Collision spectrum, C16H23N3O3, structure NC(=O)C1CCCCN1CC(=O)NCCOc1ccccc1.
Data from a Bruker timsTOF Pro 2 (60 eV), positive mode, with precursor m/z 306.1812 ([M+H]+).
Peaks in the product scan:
+++ (>30%): 84.0811 96.0812 | ++ (5-30%): 68.0498 80.0496 81.0573 94.0657 | + (<5%): 77.0391 79.0541 82.0655
Collision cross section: 173.3
